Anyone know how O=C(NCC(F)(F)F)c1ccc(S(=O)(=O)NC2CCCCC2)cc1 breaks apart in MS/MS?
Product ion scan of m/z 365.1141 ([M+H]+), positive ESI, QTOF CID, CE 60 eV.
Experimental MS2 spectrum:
MEDIUM (5-30%)	105.034 120.045
STRONG (30-100%)	75.023 [C6H3+] 77.039 [C6H5+] 103.018 [C7H3O+] 106.010 [C3H2F2NO+] 121.029 184.008 [C7H6NO3S+]
Ion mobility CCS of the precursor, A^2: 191.7
